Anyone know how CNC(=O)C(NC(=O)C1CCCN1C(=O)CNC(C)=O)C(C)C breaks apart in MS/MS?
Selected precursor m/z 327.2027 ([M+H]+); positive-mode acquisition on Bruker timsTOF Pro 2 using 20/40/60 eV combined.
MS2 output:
+++ (> 30 %): 70.0652 [C4H8N+], 197.0929 [C9H13N2O3+]
++ (5–30 %): 268.1666 [C13H22N3O3+], 169.1344 [C9H17N2O+], 228.1711 [C11H22N3O2+], 296.1606 [C14H22N3O4+], 169.0980 [C8H13N2O2+]
+ (≤ 5 %): 100.0393 [C4H6NO2+], 197.1296 [C10H17N2O2+], 131.1182 [C6H15N2O+], 72.0809 [C4H10N+]
